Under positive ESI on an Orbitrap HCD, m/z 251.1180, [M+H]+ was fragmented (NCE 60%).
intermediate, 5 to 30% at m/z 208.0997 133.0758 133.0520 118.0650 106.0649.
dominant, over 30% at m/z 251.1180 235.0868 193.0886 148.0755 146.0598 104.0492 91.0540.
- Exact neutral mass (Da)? 250.1106
- Loss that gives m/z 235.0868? CH4
- What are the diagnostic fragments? 91.0540 = benzyl/tropylium
- Which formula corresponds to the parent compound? C16H14N2O
- State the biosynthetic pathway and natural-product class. Alkaloids / Anthranilic acid alkaloids
- Which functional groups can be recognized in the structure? benzene ring, pyrimidine
- Give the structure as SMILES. Cn1c(Cc2ccccc2)nc(=O)c2ccccc21
- State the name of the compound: Arborine
- Best-documented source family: Rutaceae
